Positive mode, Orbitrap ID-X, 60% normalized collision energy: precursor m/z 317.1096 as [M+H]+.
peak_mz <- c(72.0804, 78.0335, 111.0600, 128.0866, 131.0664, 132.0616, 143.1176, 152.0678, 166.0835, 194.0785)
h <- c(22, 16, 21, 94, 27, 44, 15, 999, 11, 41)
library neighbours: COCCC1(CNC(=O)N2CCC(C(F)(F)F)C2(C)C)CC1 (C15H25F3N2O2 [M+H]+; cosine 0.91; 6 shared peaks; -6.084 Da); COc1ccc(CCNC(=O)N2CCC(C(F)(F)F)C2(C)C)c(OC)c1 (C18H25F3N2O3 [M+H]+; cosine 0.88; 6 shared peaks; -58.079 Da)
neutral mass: 316.1035
candidate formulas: C11H22ClFN2O3S (-0.1 ppm), C19H18ClFO (-2.2 ppm), C14H15F3N2O3 (-3.6 ppm), C13H23Cl2FO3 (+4.7 ppm); 32 CHNOPSFCl formulas within 5 ppm
formula: C14H15F3N2O3
fragments: 152.0678 C6H9F3N+; 132.0616 C6H8F2N+; 128.0866 C7H11FN+
rdbe: 7
smiles: CC1(C)C(C(F)(F)F)CCN1C(=O)c1ccnc(C(=O)O)c1
